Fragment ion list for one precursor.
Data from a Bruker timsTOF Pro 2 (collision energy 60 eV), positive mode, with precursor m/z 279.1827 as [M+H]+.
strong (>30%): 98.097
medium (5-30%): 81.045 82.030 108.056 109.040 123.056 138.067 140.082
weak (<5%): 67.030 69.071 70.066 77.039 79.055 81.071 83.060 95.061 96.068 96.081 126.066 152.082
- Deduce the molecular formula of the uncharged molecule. C14H22N4O2
- Write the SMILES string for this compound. COc1nc(C)cc(NCC2CCN(C(C)=O)CC2)n1
- Common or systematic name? 1-(4-{[(2-methoxy-6-methylpyrimidin-4-yl)amino]methyl}piperidin-1-yl)ethan-1-one
